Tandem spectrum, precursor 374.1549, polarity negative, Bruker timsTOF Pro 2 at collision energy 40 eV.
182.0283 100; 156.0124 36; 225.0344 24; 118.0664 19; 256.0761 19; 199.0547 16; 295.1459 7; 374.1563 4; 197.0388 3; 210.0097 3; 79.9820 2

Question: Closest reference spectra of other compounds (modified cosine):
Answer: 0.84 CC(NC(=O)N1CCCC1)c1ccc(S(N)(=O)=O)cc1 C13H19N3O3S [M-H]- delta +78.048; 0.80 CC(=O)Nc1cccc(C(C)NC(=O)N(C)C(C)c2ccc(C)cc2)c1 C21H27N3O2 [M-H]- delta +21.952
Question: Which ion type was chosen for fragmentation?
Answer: [M-H]-
Question: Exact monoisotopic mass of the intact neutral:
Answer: 375.1617
Question: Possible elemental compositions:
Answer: C19H25N3O3S (+1.4 ppm), C16H26FN3O4S (-1.7 ppm), C19H22FN3O4 (+7.3 ppm); 81 CHNOPSFCl formulas within 10 ppm
Question: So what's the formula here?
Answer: C19H25N3O3S
Question: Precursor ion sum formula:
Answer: C19H24N3O3S-
Question: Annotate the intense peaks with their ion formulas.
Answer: 256.0761 C10H14N3O3S-, 199.0547 C8H11N2O2S-, 182.0283 C8H8NO2S-, 156.0124 C6H6NO2S-, 118.0664 C8H8N-
Question: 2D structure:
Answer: Cc1ccc(CN(C)C(=O)NC(C)c2ccc(S(N)(=O)=O)cc2)c(C)c1
Question: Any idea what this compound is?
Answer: 3-[(2,4-dimethylphenyl)methyl]-3-methyl-1-[1-(4-sulfamoylphenyl)ethyl]urea
